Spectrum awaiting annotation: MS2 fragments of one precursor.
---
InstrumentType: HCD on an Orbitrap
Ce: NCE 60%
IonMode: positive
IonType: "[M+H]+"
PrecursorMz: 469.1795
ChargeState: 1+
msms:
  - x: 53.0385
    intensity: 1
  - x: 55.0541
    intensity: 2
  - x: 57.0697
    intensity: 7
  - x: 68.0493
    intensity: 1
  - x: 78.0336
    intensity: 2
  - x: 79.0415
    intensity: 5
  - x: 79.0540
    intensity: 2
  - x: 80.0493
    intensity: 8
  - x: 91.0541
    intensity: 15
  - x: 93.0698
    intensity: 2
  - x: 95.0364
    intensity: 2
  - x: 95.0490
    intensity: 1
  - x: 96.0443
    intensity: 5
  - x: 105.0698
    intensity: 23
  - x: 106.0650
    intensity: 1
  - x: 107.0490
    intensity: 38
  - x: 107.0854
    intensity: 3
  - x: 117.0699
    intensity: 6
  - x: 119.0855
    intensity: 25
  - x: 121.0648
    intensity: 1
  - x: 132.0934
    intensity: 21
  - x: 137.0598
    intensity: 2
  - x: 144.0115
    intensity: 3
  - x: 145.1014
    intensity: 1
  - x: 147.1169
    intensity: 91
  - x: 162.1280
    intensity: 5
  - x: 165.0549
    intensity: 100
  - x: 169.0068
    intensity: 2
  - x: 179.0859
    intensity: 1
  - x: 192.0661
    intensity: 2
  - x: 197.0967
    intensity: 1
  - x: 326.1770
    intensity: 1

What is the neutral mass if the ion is [M+H]+? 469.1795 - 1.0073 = 468.1722 Da.
147 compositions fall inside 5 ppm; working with C25H28N2O5S (+0.7 ppm; RDBE 13).
Identify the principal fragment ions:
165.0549 C9H9O3+, loss of C16H20N2O2S
147.1169 C11H15+, loss of C14H14N2O5S
119.0855 C9H11+, loss of C16H18N2O5S
107.0490 C7H7O+, loss of C18H22N2O4S
105.0698 C8H9+, loss of C17H20N2O5S
Parts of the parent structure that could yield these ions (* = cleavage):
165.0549 *Cc1cccc(OCC(=O)O)c1
147.1169 *Cc1ccc(C(C)(C)C)cc1
Hit: Evatanepag, C25H28N2O5S, c1ccc(S(=O)(=O)N(Cc2ccc(C(C)(C)C)cc2)Cc2cccc(OCC(=O)O)c2)cn1
Structural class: Phenoxyacetic acid derivatives
